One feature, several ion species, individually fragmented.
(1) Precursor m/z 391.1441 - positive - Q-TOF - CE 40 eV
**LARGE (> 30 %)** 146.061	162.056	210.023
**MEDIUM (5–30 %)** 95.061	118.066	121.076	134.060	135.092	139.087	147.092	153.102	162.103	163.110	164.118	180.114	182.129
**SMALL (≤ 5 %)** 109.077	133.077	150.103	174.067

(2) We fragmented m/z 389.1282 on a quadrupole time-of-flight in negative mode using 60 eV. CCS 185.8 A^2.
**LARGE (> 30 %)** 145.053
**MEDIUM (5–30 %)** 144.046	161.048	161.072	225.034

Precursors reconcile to 390.1368 from 391.1441 as [M+H]+; 390.1355 from 389.1282 as [M-H]-.
What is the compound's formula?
C18H22N4O4S
Assigned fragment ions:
from the [M+H]+ precursor, 210.023 C9H8NO3S+; 146.061 C9H8NO+; 139.087 C7H11N2O+; 135.092 C8H11N2+; 95.061 C5H7N2+
Best-matching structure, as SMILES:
Cn1cc(C2CN(S(=O)(=O)c3ccc4c(c3)CCC(=O)N4)CC2CO)cn1
